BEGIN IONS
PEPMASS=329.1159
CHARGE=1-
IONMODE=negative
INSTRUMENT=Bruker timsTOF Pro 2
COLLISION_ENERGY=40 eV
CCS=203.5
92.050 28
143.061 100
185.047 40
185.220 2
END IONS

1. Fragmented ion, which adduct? [M-H]-
2. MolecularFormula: C18H14N6O
3. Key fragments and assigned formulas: 185.047 C9H5N4O-, 143.061 C9H7N2-, 92.050 C6H6N-
4. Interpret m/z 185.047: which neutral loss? C9H8N2
5. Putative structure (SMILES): c1cccc(-n2ccc(C(=O)Nc3cccc(-c4nnc[nH]4)c3)n2)c1
